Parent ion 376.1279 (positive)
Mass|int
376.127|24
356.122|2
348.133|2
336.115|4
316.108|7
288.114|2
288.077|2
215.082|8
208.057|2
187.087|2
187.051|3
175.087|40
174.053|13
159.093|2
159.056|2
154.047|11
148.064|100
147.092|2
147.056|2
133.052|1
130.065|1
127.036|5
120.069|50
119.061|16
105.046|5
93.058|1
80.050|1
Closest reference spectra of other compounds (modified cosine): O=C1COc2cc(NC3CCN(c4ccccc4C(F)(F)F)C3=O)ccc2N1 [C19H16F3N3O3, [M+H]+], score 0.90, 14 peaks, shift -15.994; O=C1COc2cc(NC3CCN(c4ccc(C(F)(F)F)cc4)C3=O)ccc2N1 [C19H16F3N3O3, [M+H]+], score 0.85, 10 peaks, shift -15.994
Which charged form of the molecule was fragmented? [M+H]+
Neutral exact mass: 375.1195
Candidate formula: C19H16F3N3O2
Major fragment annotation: 215.082 C12H11N2O2+; 174.053 C8H7F3N+; 154.047 C8H6F2N+
What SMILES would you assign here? O=C1Cc2cc(NC3CCN(c4ccccc4C(F)(F)F)C3=O)ccc2N1
Instrument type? Bruker timsTOF Pro 2
Collision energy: 20/40/60 eV combined
Collision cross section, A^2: 187.6
